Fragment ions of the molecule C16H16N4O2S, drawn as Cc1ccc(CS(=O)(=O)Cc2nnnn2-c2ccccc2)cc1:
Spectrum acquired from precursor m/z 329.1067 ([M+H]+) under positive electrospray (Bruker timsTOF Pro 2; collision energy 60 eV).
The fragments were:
77.038;31%|79.054;31%|103.054;21%|105.070;100%|131.060;3%|132.068;2%
Ion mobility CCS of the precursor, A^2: 168.3
